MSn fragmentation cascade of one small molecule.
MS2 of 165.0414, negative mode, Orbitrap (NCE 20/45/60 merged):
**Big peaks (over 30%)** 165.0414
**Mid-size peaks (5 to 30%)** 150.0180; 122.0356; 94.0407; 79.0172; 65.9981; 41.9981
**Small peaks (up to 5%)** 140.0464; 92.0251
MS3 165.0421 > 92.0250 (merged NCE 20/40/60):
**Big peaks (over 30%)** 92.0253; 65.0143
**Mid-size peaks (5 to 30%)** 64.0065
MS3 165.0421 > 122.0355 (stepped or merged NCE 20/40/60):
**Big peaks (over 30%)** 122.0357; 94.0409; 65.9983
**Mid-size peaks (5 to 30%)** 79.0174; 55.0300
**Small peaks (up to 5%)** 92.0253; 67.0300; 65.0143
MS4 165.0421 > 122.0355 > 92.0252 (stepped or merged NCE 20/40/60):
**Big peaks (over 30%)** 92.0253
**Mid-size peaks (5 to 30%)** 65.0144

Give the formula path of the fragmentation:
C6H5N4O2- -(CHNO)-> C5H4N3O- -(CH2O)-> C4H2N3-
adduct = [M-H]-
formula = C6H6N4O2
class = Purines and purine derivatives
name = 3-Methylxanthine
smiles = Cn1c(=O)[nH]c(=O)c2[nH]cnc21
